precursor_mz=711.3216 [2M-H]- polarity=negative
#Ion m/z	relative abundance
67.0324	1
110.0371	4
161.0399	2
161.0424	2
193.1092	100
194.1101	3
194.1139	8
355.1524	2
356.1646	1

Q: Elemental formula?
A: C19H21FN4O2
Q: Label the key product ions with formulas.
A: 193.1092 C9H13N4O-
Q: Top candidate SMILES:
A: NC(=O)c1cn[nH]c1C1CCCCN1C(=O)CC=Cc1cccc(F)c1
Q: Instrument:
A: Bruker timsTOF Pro 2
Q: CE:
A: 60 eV
Q: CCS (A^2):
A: 259.4
